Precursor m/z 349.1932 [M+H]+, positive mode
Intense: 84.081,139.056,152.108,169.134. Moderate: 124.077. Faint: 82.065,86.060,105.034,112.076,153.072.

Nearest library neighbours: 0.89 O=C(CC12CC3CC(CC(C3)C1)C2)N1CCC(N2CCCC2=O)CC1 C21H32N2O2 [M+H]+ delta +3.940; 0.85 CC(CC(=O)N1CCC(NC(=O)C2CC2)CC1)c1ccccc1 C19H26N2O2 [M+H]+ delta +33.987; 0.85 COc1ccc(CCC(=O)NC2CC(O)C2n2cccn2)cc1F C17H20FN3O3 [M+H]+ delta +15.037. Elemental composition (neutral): C19H25FN2O3. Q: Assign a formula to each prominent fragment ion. 169.134 C9H17N2O+, 139.056 C8H8FO+, 84.081 C5H10N+. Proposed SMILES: COc1ccc(CCC(=O)N2CCC(N3CCCC3=O)CC2)cc1F. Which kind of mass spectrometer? Bruker timsTOF Pro 2. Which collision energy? 40 eV. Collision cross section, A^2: 181.9.
